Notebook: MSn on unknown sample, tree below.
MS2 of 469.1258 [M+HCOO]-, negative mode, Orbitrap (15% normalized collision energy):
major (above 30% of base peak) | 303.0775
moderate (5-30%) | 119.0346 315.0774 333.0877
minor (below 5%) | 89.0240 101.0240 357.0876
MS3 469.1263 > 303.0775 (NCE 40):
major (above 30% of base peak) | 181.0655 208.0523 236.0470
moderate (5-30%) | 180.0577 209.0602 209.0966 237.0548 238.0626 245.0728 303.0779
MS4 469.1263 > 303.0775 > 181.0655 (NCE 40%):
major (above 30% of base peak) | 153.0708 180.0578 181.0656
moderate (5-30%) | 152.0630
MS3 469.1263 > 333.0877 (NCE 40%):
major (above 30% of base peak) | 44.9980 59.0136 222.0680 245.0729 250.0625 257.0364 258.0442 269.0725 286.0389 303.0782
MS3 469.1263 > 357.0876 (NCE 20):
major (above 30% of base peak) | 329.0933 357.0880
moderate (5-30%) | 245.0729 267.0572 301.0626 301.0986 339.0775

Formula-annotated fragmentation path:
C22H26ClO9- -(C5H10O6)-> C17H16ClO3- -(C4H7ClO2)-> C13H9O-
C22H26ClO9- -(C4H8O5)-> C18H18ClO4-
C22H26ClO9- -(C2H8O5)-> C20H18ClO4-
Assigned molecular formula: C21H25ClO7. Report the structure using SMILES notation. C1(O)C(CO)OC(O)(c2ccc(Cl)c(Cc3ccc(OCC)cc3)c2)C(O)C1O. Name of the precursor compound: Dapagliflozin impurity.
